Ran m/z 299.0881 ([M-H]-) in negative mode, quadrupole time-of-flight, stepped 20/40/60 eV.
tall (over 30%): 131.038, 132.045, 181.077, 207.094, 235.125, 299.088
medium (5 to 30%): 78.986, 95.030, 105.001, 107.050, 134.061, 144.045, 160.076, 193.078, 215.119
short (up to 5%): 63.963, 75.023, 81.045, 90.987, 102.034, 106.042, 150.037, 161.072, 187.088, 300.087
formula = C13H17FN2O3S
smiles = O=C(CN1CCS(=O)(=O)CC1)NCc1ccccc1F
name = 2-(1,1-dioxo-1lambda6-thiomorpholin-4-yl)-N-[(2-fluorophenyl)methyl]acetamide
